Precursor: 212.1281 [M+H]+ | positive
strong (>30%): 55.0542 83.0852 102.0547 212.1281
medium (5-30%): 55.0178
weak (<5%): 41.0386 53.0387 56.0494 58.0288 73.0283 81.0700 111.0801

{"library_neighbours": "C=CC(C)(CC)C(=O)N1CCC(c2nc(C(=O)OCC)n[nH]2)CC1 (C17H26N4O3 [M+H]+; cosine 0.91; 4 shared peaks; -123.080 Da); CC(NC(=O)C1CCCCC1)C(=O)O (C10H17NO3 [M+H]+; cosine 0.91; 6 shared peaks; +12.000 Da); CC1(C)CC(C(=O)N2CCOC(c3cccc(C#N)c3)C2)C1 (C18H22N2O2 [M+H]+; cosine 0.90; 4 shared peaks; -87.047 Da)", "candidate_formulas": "C11H17NO3 (-0.1 ppm), C9H19F2NS (+0.9 ppm), C5H18N5O2P (+4.8 ppm); 4 CHNOPSFCl formulas within 5 ppm", "formula": "C11H17NO3", "fragments": "102.0547 C4H8NO2+; 83.0852 C6H11+; 55.0542 C4H7+; 55.0178 C3H3O+", "rdbe": "4", "name": "1-cyclohexanecarbonylazetidine-3-carboxylic acid", "smiles": "O=C(O)C1CN(C(=O)C2CCCCC2)C1", "instrument": "Orbitrap ID-X, MSn scans merged into one pseudo-MS2", "collision_energy": "NCE 20/30/40/60 merged"}
